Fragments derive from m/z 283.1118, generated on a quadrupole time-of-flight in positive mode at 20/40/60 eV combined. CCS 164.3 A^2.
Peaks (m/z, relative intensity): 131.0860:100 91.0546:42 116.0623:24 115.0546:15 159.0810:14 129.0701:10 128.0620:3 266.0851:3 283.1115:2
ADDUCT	[M+H]+
FORMULA	C13H18N2O3S
RDBE	6
SMILES	Cc1cccc(C2(C(=O)NCCS(N)(=O)=O)CC2)c1
